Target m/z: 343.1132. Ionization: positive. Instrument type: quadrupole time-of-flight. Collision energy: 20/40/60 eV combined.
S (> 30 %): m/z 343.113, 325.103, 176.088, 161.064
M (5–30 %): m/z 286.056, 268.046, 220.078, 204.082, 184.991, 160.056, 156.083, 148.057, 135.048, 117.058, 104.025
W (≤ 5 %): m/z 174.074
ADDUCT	[M+H]+
FORMULA	C15H19FN2O4S
SMILES	CN(CCO)S(=O)(=O)c1ccc(C(=O)N2CCC=C(F)C2)cc1
